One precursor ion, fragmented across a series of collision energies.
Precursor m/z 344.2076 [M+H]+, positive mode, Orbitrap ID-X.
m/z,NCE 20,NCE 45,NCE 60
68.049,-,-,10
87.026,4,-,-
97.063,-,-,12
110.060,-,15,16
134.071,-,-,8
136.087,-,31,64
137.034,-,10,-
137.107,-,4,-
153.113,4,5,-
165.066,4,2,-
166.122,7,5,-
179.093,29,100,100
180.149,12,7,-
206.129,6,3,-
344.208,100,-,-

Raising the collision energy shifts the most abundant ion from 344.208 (C18H26N5O2+) to 179.093 (C8H11N4O+).
fragments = 179.093 C8H11N4O+, 136.087 C7H10N3+, 110.060 C6H8NO+, 97.063 C4H7N3+, 68.049 C4H6N+
formula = C18H25N5O2
smiles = Cc1nc2n(n1)CC(NC(=O)Nc1cccc(OCC(C)C)c1)CC2
